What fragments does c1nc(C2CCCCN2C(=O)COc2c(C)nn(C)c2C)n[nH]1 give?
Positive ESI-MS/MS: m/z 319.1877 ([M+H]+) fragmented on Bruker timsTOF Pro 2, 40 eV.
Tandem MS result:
strong (>30%): 153.114 [C7H13N4+] 151.099 [C7H11N4+] 139.087 [C7H11N2O+] 98.061 [C5H8NO+] 96.056 [C4H6N3+] 84.082 [C5H10N+]
medium (5-30%): 193.109 [C9H13N4O+] 125.072 [C6H9N2O+]
